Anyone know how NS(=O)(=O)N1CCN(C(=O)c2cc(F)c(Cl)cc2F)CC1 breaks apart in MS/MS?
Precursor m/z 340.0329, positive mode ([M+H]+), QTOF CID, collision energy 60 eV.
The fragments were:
     Product m/z    Rel. Int. [%]              Ion
         96.9841               23
        112.0123                9
        146.9810               77        C6H2ClF2+
        174.9760              100       C7H2ClF2O+
        174.9879               19
CCS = 168.3
